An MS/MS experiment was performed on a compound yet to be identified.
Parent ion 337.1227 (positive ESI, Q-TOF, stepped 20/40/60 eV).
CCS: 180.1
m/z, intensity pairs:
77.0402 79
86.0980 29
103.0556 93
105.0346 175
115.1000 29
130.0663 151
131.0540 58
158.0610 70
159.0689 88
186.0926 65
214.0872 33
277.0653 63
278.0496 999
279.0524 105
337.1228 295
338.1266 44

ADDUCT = [M+H]+
NEUTRAL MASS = 336.1144
PRECURSOR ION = C16H21N2O4S+
FRAGMENTS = 278.0496 C13H12NO4S+, 159.0689 C10H9NO+, 158.0610 C10H8NO+, 130.0663 C9H8N+, 77.0402 C6H5+
DIAGNOSTIC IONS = 77.0402 = phenyl
FORMULA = C16H20N2O4S
RDBE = 8
SMILES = CCCNC(=O)C(C)S(=O)(=O)Cc1cc(-c2ccccc2)on1
